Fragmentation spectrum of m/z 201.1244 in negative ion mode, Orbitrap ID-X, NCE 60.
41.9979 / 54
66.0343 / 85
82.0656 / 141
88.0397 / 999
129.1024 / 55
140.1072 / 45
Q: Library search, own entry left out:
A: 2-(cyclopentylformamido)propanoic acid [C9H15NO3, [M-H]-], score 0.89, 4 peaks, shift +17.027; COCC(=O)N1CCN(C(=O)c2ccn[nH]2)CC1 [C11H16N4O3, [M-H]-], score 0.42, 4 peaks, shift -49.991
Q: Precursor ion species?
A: [M-H]-
Q: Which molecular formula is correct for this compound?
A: C9H18N2O3
Q: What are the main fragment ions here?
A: 82.0656 C5H8N-, 41.9979 CNO-
Q: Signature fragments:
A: 41.9979 = cyanate
Q: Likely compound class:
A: Organic acids and derivatives / Carboxylic acids and derivatives
Q: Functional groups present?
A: carboxylic acid; amide; primary amine
Q: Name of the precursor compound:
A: L-Leucyl-L-alanine
Q: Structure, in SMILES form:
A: CC(C)CC(N)C(=O)NC(C)C(=O)O
